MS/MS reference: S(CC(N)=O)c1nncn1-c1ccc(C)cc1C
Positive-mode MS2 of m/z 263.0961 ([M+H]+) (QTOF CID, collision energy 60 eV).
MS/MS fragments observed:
- intense, over 30%: 130.066 / 105.070 [C8H9+] / 103.054 [C8H7+] / 77.038 [C6H5+] / 79.054 / 91.054 [C7H7+]
- moderate, 5 to 30%: 145.077 / 118.066 / 115.054 / 117.057 / 116.050 / 142.065 / 159.092 / 164.053
